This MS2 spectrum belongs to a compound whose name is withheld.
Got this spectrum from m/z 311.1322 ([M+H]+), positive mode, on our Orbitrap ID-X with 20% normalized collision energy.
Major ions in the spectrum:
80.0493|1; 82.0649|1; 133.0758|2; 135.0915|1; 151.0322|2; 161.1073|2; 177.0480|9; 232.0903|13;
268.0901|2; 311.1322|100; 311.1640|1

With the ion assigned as [M+H]+, the free molecule has mass 311.1322 - 1.0073 = 310.1249.
Entry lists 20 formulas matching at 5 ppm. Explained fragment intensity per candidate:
C16H20ClFN2O +0.3 ppm, 100%
C17H18N4S -0.9 ppm, 100%
C11H17F3N4O3 -1.1 ppm, 83%
C14H19FN4OS -4.6 ppm, 93%
Equal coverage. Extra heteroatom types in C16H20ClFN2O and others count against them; C17H18N4S stands (-0.9 ppm, RDBE 11).
Explained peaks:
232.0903 C12H14N3S+, loss of C5H5N
177.0480 C9H9N2S+, loss of C8H10N2
Structural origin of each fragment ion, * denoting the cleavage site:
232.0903 *CN1CCN(c2nsc3ccccc23)CC1
Best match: 3-{4-[(pyridin-4-yl)methyl]piperazin-1-yl}-1,2-benzothiazole (C17H18N4S), SMILES s1nc(N2CCN(Cc3ccncc3)CC2)c2ccccc12
